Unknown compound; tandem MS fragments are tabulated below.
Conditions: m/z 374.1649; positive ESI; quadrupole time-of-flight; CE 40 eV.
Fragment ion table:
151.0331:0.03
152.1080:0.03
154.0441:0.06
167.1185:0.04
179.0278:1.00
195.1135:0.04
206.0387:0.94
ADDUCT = [M+H]+
PRECURSOR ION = C18H24N5O2S+
FORMULA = C18H23N5O2S
RDBE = 10
SMILES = CCc1csc(-n2cc(C(=O)N3CCC4(CCN(C)C4=O)CC3)cn2)n1
